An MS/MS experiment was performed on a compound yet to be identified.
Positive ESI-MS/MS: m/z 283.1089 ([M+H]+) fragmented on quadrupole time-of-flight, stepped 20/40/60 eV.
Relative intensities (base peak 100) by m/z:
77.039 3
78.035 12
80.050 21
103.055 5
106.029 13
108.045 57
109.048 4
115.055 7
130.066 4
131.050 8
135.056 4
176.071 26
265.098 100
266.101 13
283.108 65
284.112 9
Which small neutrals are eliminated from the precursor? H2O (water) to 265.098. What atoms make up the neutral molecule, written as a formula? C16H14N2O3. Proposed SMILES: O=C(O)c1ccc2c(c1)CN(C(=O)c1cccnc1)CC2.
